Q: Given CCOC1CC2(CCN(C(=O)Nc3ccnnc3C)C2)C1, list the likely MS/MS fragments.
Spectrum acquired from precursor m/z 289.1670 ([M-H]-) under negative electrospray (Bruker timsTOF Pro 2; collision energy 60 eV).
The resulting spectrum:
65.014 23
65.998 43
78.036 35
80.051 21
81.046 22
106.066 32
108.057 1000
118.039 59
134.036 405
Collision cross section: 179.8
